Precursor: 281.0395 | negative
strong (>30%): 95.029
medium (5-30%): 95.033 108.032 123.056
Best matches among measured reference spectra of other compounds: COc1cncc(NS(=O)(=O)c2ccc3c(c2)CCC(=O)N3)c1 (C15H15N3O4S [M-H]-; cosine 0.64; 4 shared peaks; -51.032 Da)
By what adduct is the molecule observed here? [M-H]-
Neutral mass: 282.0474
Molecular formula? C12H11FN2O3S
Which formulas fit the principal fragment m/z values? 123.056 C6H7N2O-
Annotated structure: Cn1cccc(NS(=O)(=O)c2ccc(F)cc2)c1=O
Which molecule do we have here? 4-fluoro-N-(1-methyl-2-oxo-1,2-dihydropyridin-3-yl)benzene-1-sulfonamide
Which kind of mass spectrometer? Bruker timsTOF Pro 2
CE: 60 eV
Collision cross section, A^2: 160.2
